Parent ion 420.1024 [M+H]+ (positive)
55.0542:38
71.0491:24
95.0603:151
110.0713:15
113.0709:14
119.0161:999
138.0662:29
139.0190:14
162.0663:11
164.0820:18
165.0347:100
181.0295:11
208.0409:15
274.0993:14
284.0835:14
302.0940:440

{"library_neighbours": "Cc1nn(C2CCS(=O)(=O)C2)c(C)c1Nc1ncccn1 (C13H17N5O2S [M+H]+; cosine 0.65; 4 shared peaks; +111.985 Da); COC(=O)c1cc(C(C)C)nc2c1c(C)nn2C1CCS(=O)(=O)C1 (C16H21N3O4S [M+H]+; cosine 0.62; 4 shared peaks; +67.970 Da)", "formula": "C19H18FN3O5S", "fragments": "302.0940 C15H13FN3O3+; 119.0161 C4H7O2S+; 95.0603 C5H7N2+", "smiles": "Cc1nn(C2CCS(=O)(=O)C2)c(C)c1NC(=O)c1cc(=O)c2ccc(F)cc2o1", "instrument": "Orbitrap ID-X", "collision_energy": "NCE 45%"}
